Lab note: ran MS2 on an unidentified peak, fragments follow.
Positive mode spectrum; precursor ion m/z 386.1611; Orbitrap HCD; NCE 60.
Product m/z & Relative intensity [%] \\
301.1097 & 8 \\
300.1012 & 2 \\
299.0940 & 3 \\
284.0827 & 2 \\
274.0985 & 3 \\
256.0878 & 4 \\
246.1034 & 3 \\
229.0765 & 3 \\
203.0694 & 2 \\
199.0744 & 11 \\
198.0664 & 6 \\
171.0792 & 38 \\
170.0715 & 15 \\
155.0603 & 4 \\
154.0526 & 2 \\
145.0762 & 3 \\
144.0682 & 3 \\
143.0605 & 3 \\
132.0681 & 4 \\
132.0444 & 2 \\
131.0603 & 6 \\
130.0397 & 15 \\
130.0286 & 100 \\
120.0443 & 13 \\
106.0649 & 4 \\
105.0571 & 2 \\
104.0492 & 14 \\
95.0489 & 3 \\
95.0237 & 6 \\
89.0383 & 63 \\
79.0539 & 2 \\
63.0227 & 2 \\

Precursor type [M+H]+; M(neutral) = 386.1611 - 1.0073 = 385.1538 Da.
Note: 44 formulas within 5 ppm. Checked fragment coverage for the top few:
C22H19N5O2 -0.1 ppm, 100%
C13H21FN9O2P -0.4 ppm, 100%
C19H20FN5O3 -3.1 ppm, 99%
C20H24N3O3P -4.4 ppm, 98%
Candidate C22H19N5O2 preferred (-0.1 ppm, RDBE 16); candidates such as C13H21FN9O2P achieve the same coverage only with more heteroatom kinds.
Assigned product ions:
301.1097 C18H13N4O+, loss of C4H7NO
256.0878 C17H10N3+, loss of C5H10N2O2
198.0664 C11H8N3O+, loss of C11H12N2O
171.0792 C10H9N3+, loss of C12H11N2O2
170.0715 C10H8N3+, loss of C12H12N2O2
130.0286 C8H4NO+, loss of C14H16N4O
104.0492 C7H6N+, loss of C15H14N4O2
95.0237 C4H3N2O+, loss of C18H17N3O
89.0383 C7H5+, loss of C15H15N5O2
Cleaved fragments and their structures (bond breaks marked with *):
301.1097 *c1ccc(C)c(-n2ncc(C(=O)c3cccc(C#N)c3)c2N)c1
171.0792 *c1ccc(C)c(-n2ncc(*)c2N)c1
170.0715 *c1ccc(C)c(-n2ncc(*)c2N)c1
130.0286 *C(=O)c1cccc(C#N)c1
Taken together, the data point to Acumapimod (C22H19N5O2; Cc1ccc(C(=O)NC2CC2)cc1-n1ncc(C(=O)c2cccc(C#N)c2)c1N).
